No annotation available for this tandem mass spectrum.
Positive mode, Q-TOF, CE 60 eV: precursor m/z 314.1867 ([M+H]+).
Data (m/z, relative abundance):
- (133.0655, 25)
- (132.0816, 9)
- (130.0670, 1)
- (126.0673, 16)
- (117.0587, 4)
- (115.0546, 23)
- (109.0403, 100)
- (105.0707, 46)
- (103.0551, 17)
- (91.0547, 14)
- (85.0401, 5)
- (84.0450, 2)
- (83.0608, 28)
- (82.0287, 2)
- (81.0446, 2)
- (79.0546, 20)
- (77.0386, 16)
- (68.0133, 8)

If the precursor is [M+H]+, then M = 314.1867 - 1.0073 = 313.1794 Da.
With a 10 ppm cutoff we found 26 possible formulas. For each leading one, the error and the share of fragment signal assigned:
C18H23N3O2 +1.3 ppm, 100%
C15H24FN3O3 -2.4 ppm, 93%
C11H20FN9O +6.2 ppm, 100%
Candidate C18H23N3O2 preferred (+1.3 ppm, RDBE 9); candidates such as C11H20FN9O achieve the same coverage only with more heteroatom kinds.
Key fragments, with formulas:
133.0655 C9H9O+, loss of C9H15N3O
126.0673 C5H8N3O+, loss of C13H16O
115.0546 C9H7+, loss of C9H17N3O2
109.0403 C5H5N2O+, loss of C13H19NO
105.0707 C8H9+, loss of C10H15N3O2
103.0551 C8H7+, loss of C10H17N3O2
83.0608 C4H7N2+, loss of C14H17NO2
79.0546 C6H7+, loss of C12H17N3O2
77.0386 C6H5+, loss of C12H19N3O2; phenyl
Cleavage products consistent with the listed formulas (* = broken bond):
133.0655 *C1c2ccccc2CC1O
126.0673 *NC(=O)c1cnn(*)c1C
115.0546 *C1Cc2ccccc2C1*
109.0403 *C(=O)c1cnn(*)c1C
Candidate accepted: Cc1c(C(=O)NC2c3ccccc3CC2O)cnn1CC(C)C, C18H23N3O2.
